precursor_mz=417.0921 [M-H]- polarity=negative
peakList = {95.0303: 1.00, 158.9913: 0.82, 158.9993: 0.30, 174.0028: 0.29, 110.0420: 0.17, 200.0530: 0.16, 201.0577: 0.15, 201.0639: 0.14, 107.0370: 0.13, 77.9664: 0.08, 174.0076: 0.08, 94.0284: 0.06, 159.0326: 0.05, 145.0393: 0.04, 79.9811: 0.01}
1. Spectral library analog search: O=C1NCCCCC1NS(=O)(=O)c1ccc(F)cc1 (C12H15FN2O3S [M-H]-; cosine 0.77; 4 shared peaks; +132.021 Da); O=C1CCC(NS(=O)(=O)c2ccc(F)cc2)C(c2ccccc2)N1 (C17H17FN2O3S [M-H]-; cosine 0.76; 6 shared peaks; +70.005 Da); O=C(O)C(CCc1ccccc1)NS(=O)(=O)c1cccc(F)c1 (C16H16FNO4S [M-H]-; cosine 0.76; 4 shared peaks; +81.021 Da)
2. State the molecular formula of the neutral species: C20H19FN2O5S
3. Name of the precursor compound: N-[(furan-2-yl)methyl]-2-[N-(2-methoxyphenyl)-4-fluorobenzenesulfonamido]acetamide
4. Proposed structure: COc1ccccc1N(CC(=O)NCc1ccco1)S(=O)(=O)c1ccc(F)cc1
5. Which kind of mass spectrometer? Bruker timsTOF Pro 2
6. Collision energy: 60 eV
7. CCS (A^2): 192.0
